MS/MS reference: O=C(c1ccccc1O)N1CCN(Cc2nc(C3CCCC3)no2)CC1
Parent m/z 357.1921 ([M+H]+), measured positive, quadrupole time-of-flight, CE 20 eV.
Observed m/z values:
99.093 8 C5H11N2+
219.114 100 C12H15N2O2+
237.171 7 C12H21N4O+
357.193 4 C19H25N4O3+
Ion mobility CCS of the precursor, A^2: 192.9
